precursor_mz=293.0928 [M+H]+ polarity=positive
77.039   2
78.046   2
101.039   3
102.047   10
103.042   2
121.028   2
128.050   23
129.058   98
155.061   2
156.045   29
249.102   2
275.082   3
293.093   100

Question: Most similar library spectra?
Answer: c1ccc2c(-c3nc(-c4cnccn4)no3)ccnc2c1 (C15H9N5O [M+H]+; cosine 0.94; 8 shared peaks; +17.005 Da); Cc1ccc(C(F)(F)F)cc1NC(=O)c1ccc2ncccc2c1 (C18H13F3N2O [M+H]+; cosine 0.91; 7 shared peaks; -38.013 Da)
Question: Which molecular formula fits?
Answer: C17H12N2O3
Question: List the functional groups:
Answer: carboxylic acid; amide; benzene ring; pyridine
Question: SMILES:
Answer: O=C(O)c1ccc(NC(=O)c2ccc3ncccc3c2)cc1
Question: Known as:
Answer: 4-(quinoline-6-amido)benzoic acid
Question: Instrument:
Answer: Bruker timsTOF Pro 2
Question: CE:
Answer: 20/40/60 eV combined
Question: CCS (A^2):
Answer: 177.3
